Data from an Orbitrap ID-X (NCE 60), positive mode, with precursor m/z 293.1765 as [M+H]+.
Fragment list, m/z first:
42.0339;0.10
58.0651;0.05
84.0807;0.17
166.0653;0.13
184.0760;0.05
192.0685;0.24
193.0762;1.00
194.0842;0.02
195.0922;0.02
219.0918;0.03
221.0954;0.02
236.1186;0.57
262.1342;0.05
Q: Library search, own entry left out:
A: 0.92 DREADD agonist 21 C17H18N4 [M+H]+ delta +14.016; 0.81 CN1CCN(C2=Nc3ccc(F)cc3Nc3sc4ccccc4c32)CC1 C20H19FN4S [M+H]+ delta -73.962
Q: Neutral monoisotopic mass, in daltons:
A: 292.1688
Q: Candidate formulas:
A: C18H20N4 (+1.5 ppm), C10H21F5N4 (+2.0 ppm), C14H25FO5 (+2.1 ppm); 8 CHNOPSFCl formulas within 5 ppm
Q: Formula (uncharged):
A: C18H20N4
Q: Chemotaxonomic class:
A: Benzodiazepines / Dibenzodiazepines
Q: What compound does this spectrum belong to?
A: Deschloroclozapine
Q: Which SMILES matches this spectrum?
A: CN1CCN(C2=Nc3ccccc3Nc3ccccc32)CC1
